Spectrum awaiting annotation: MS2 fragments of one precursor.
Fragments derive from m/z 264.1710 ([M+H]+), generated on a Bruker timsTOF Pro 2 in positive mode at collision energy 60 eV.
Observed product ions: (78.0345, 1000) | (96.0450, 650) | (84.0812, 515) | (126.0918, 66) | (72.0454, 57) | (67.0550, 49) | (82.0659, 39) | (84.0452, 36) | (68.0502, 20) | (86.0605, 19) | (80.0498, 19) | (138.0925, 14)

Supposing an [M+H]+ ion, M works out to 264.1710 - 1.0073 = 263.1637 Da.
Got 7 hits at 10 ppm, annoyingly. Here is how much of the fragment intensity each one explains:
C14H21N3O2 +1.3 ppm, 100%
C11H22FN3O3 -3.0 ppm, 99%
C7H18FN9O +7.2 ppm, 100%
Candidate C14H21N3O2 preferred (+1.3 ppm, RDBE 6); candidates such as C7H18FN9O achieve the same coverage only with more heteroatom kinds.
Fragment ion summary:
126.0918 C7H12NO+, loss of C7H10N2O
96.0450 C5H6NO+, loss of C9H16N2O
84.0812 C5H10N+, loss of C9H12N2O2; tetrahydropyridinium (piperidine type)
84.0452 C4H6NO+, loss of C10H16N2O
82.0659 C5H8N+, loss of C9H14N2O2
78.0345 C5H4N+, loss of C9H18N2O2
72.0454 C3H6NO+, loss of C11H16N2O
67.0550 C5H7+, loss of C9H15N3O2
Matched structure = 3-(methylamino)-1-[4-(pyridin-2-yloxy)piperidin-1-yl]propan-1-one, C14H21N3O2, CNCCC(=O)N1CCC(Oc2ccccn2)CC1
